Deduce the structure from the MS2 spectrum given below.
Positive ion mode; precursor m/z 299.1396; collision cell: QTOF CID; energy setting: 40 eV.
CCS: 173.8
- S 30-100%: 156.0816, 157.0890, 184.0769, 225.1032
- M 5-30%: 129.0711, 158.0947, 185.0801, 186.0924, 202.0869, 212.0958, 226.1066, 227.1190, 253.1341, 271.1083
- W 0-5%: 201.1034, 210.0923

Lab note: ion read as [M+H]+, so M = 299.1396 - 1.0073 = 298.1323 Da.
Exam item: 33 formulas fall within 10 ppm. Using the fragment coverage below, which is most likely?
C8H20FN6O3P +1.6 ppm, 94%
C17H18N2O3 +1.9 ppm, 96%
C11H19N6O2P +5.4 ppm, 94%
C10H15FN8O2 +7.1 ppm, 95%
Note: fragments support C17H18N2O3 best. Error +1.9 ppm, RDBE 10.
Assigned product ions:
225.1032 C14H13N2O+, loss of C3H6O2
212.0958 C13H12N2O+, loss of C4H7O2
184.0769 C12H10NO+, loss of C5H9NO2
157.0890 C11H11N+, loss of C6H8NO3
156.0816 C11H10N+, loss of C6H9NO3
Pieces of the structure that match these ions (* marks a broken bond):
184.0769 *C(=O)c1cc2cc(C)ccc2nc1C
157.0890 *c1cc2cc(C)ccc2nc1C
156.0816 *c1cc2cc(C)ccc2nc1C
Matched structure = 1-(2,6-dimethylquinoline-3-amido)cyclobutane-1-carboxylic acid, C17H18N2O3, Cc1ccc2nc(C)c(C(=O)NC3(C(=O)O)CCC3)cc2c1
